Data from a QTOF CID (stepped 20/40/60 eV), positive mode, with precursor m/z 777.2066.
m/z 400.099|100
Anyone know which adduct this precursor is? [2M+Na]+
Formula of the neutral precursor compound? C19H20FNO4S
Formula, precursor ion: C38H40F2N2NaO8S2+
